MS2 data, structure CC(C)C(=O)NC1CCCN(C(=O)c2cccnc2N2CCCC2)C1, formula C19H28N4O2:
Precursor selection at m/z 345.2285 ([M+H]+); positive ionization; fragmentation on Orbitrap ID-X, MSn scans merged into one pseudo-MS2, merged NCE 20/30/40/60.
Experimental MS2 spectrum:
51.023 7 C4H3+
75.023 10
76.031 4
77.039 14
78.034 14 C5H4N+
95.049 17 C6H7O+
96.044 4 C5H6NO+
102.046 12
103.054 12
118.052 7 C7H6N2+
128.049 17 C9H6N+
129.045 4 C8H5N2+
129.057 28 C9H7N+
130.065 55 C9H8N+
131.060 8 C8H7N2+
147.055 4 C8H7N2O+
155.060 32 C10H7N2+
156.068 44 C10H8N2+
157.076 74 C10H9N2+
175.087 100 C10H11N2O+
